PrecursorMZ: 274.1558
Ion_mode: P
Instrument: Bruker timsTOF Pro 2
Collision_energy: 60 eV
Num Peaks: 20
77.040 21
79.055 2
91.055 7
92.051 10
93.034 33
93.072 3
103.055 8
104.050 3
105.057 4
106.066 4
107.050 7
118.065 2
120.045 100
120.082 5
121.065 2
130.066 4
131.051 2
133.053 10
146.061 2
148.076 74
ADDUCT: [M+H]+
FORMULA: C15H19N3O2
SMILES: CC(C)(C)c1nnc(CN2CCOc3ccccc32)o1
